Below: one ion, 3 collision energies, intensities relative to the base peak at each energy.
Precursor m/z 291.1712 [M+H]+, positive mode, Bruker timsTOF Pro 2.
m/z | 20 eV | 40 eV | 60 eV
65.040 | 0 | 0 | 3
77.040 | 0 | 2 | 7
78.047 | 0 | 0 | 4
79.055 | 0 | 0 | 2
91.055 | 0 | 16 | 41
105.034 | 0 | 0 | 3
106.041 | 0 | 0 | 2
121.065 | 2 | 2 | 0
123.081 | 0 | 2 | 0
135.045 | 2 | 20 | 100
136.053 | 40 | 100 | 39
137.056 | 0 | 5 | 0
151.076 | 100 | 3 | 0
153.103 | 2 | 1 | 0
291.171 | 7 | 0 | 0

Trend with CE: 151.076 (C9H11O2+) dominant early, 135.045 (C8H7O2+) dominant late.
1. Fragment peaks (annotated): 151.076 C9H11O2+, 136.053 C8H8O2+, 135.045 C8H7O2+, 91.055 C7H7+
2. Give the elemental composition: C16H22N2O3
3. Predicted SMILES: COc1cccc(CNc2cc(C(C)(C)C)on2)c1OC
4. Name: 5-tert-butyl-N-[(2,3-dimethoxyphenyl)methyl]-1,2-oxazol-3-amine
